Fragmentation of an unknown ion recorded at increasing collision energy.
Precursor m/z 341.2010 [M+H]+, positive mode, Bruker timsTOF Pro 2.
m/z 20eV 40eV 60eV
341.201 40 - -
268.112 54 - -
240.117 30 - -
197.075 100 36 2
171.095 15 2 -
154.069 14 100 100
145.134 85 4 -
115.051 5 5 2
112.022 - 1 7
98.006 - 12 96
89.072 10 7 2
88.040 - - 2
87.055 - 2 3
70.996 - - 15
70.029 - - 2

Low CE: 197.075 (C9H13N2OS+) most intense. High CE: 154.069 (C8H12NS+) most intense.
What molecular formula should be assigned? C16H28N4O2S
Deduced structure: CC(NC(=O)NCc1csc(C(C)(C)C)n1)C(=O)NC(C)(C)C
Name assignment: N-tert-butyl-2-({[(2-tert-butyl-1,3-thiazol-4-yl)methyl]carbamoyl}amino)propanamide
